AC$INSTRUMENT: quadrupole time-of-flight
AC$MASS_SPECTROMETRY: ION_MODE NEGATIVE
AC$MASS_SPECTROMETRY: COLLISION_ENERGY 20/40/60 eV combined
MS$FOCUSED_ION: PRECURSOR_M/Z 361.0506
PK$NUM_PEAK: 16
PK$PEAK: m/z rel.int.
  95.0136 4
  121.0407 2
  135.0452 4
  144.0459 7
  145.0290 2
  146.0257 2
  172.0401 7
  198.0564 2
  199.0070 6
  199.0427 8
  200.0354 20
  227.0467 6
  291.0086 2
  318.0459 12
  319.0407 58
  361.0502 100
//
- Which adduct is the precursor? [M-H]-
- Mass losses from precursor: CHNO (isocyanic acid) to 318.0459
- Neutral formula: C16H14N2O6S
- Translate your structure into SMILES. c1cc2c(cc1S(=O)(=O)Nc1ccc3c(c1)NC(=O)CO3)OCCO2
